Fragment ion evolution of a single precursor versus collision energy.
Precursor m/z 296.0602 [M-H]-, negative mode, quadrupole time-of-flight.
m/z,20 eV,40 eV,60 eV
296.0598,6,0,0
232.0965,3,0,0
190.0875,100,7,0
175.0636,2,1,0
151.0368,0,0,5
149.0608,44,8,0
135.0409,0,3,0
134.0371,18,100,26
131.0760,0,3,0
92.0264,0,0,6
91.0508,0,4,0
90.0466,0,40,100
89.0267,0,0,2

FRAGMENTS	134.0371 C8H6O2-, 90.0466 C7H6-
FORMULA	C13H15NO5S
NAME	methyl 4-[(cyclopropylcarbamoyl)methanesulfonyl]benzoate
SMILES	C(=O)(CS(=O)(=O)c1ccc(C(=O)OC)cc1)NC1CC1
